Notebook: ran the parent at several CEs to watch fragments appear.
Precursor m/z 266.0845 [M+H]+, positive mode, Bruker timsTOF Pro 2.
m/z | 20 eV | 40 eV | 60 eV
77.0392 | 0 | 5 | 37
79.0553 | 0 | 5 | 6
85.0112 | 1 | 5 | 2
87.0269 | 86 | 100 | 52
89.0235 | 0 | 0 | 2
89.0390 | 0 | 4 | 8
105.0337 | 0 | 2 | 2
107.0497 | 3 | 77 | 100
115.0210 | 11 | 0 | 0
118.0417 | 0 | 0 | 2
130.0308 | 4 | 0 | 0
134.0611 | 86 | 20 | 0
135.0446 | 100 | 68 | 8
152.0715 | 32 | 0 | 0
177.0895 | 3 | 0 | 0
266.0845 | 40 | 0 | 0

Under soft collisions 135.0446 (C8H7O2+) leads; under hard collisions 107.0497 (C7H7O+) leads.
Q: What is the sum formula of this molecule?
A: C13H15NO3S
Q: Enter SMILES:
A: O=C(O)c1ccc(CNC(=O)C2CCSC2)cc1
